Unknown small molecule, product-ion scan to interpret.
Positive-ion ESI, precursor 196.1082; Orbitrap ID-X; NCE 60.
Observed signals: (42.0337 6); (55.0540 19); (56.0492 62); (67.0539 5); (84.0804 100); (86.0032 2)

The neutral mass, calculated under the [M+H]+ assumption, is 196.1082 - 1.0073 = 195.1009 Da.
Only C9H13N3O2 fits within 5 ppm (+0.8 ppm, RDBE 5).
Peak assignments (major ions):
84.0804 C5H10N+, loss of C4H4N2O2; tetrahydropyridinium (piperidine type)
67.0539 C5H7+, loss of C4H7N3O2
56.0492 C3H6N+, loss of C6H8N2O2
55.0540 C4H7+, loss of C5H7N3O2
42.0337 C2H4N+, loss of C7H10N2O2
Hence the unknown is O=C(O)c1ccn(C2CCCNC2)n1, corresponding to C9H13N3O2.
